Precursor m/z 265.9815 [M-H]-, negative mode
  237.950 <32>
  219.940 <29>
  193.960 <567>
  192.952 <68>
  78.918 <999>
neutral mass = 266.9895
formula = C11H10BrNO2
fragments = 237.950 C9H5BrNO2-, 193.960 C8H5BrN-, 192.952 C8H4BrN-, 78.918 Br-
neutral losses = C2H4 (ethylene) to 237.950
np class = Alkaloids / Tryptophan alkaloids
smiles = c1cc(Br)cc2[nH]cc(C(=O)OCC)c12
name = ethyl 6-bromo-1H-indole-3-carboxylate
reported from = Iotrochota purpurea
instrument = Orbitrap ID-X
collision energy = NCE 60
